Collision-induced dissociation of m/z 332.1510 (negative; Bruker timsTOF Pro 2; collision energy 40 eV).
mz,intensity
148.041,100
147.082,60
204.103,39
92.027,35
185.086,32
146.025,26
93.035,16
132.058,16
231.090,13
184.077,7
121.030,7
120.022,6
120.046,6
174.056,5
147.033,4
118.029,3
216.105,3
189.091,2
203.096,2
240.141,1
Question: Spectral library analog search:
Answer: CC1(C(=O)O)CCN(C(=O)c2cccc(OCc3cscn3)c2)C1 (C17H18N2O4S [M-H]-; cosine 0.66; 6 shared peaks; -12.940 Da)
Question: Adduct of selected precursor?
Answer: [M-H]-
Question: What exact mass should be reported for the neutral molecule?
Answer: 333.1576
Question: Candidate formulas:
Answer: C18H23NO5 (+2.0 ppm), C13H24ClF4N3 (-3.6 ppm), C13H23F4NO4 (+5.9 ppm), C10H26Cl2FN7 (-8.4 ppm); 36 CHNOPSFCl formulas within 10 ppm
Question: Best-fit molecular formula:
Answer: C18H23NO5
Question: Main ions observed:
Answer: 204.103 C12H14NO2-; 148.041 C8H6NO2-; 147.082 C10H11O-
Question: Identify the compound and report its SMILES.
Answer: O=C(O)CN(C(=O)c1ccc(OCC2CC2)cc1)C1CCOCC1
Question: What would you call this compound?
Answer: 2-{1-[4-(cyclopropylmethoxy)phenyl]-N-(oxan-4-yl)formamido}acetic acid
